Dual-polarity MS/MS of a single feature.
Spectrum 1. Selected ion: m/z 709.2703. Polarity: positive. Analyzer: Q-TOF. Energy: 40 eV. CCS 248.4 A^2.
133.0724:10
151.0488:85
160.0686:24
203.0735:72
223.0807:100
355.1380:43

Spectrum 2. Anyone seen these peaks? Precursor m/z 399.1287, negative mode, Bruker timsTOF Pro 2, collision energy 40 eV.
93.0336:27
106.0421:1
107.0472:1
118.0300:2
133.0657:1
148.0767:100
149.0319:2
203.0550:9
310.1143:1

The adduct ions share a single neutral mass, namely 354.1315 from 709.2703 as [2M+H]+, 354.1305 from 399.1287 as [M+HCOO]-.
Based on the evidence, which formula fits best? C16H17F3N4O2. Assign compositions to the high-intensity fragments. from the [M+HCOO]- precursor, 203.0550 C7H6F3N4-; 148.0767 C9H10NO-; 93.0336 C6H5O-. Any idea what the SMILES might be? CC1Oc2ccccc2C1NC(=O)NCc1cn(C)nc1C(F)(F)F.
